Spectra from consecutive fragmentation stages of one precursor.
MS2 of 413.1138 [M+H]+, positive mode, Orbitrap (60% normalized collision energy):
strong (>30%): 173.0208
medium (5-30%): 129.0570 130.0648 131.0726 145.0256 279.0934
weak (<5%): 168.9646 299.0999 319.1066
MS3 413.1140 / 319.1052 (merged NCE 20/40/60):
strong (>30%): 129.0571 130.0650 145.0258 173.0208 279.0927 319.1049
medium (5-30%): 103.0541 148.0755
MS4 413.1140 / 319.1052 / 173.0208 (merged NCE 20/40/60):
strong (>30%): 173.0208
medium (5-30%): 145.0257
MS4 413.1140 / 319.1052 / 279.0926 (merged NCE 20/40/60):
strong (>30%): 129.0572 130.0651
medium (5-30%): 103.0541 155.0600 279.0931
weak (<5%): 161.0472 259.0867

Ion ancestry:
C19H20F3N2O3S+, minus C2H6O2S gives C17H14F3N2O+, minus C9H10N2 gives C8H4F3O+
C19H20F3N2O3S+, minus C2H6O2S gives C17H14F3N2O+, minus F2H2 gives C17H12FN2O+
Formula	C19H19F3N2O3S
Smiles	CCS(=O)(=O)N1CCCc2cc(NC(=O)c3ccccc3C(F)(F)F)ccc21
Name	N-[1-(ethanesulfonyl)-1,2,3,4-tetrahydroquinolin-6-yl]-2-(trifluoromethyl)benzamide
